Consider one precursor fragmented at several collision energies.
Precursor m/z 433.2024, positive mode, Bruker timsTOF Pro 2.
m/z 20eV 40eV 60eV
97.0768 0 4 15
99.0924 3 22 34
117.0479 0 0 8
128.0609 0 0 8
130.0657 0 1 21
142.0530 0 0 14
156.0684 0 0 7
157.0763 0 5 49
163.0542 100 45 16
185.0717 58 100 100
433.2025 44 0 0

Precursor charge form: [M+H]+
Which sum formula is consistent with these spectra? C20H28N6O3S
2D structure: Cc1cnn(-c2ccc(C(=O)N3CCN(S(=O)(=O)N4CCN(C)CC4)CC3)cc2)c1
Compound: 1-methyl-4-({4-[4-(4-methyl-1H-pyrazol-1-yl)benzoyl]piperazin-1-yl}sulfonyl)piperazine
